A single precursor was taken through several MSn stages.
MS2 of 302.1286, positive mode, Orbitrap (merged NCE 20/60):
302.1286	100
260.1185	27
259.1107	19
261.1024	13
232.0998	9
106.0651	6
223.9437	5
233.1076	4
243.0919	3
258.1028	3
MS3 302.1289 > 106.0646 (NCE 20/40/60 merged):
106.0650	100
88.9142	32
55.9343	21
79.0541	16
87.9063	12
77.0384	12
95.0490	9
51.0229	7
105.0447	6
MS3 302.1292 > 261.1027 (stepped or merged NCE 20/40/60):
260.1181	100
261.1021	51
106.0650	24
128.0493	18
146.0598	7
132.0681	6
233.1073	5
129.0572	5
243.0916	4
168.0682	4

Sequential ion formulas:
C19H16N3O+ -(C12H8N2O)-> C7H8N+
C19H16N3O+ -(C2H3N)-> C17H13N2O+
Question: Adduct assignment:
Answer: [M+H]+
Question: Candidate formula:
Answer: C19H15N3O
Question: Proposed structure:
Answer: CC(=O)Nc1ccc(-c2cn3ccc4ccccc4c3n2)cc1
